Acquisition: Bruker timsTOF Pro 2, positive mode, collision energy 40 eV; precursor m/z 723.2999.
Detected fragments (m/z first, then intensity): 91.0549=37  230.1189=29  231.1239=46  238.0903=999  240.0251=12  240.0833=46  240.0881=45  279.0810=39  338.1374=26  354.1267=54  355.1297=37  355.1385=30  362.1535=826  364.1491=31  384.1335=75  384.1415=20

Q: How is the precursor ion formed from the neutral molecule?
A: [2M+H]+
Q: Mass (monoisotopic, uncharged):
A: 361.1460
Q: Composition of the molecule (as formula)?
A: C18H23N3O3S
Q: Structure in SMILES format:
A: Cc1cccc(S(=O)(=O)N2CCCCC2c2nnc(C3CCC3)o2)c1
